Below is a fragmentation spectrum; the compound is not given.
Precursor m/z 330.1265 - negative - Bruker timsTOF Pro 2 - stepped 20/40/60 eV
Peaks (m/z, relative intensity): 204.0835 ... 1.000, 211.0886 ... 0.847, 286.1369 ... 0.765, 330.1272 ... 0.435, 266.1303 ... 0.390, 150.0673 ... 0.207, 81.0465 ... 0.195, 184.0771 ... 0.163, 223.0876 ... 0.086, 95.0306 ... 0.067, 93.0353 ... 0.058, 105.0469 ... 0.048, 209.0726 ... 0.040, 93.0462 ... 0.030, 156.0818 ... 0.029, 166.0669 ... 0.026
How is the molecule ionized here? [M-H]-. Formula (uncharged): C17H18FN3O3. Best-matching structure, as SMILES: Cn1ncc(C(=O)O)c1C(=O)N1CCC(c2ccccc2F)CC1.
